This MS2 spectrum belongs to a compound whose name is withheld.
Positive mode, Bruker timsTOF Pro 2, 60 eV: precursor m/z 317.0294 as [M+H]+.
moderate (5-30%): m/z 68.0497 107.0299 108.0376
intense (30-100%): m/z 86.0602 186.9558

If [M+H]+ is correct, the neutral compound is 317.0294 - 1.0073 = 316.0221 Da.
Elemental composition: C12H14BrFN2O2, -0.5 ppm, RDBE 6.
Consistent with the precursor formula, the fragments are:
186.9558 C7H5BrF+, loss of C5H10N2O2
108.0376 C7H5F+, loss of C5H10BrN2O2
107.0299 C7H4F+, loss of C5H11BrN2O2
86.0602 C4H8NO+, loss of C8H7BrFNO
68.0497 C4H6N+, loss of C8H9BrFNO2
Conclusion: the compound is O=C(NCc1cc(F)ccc1Br)C1CC(O)CN1, formula C12H14BrFN2O2.
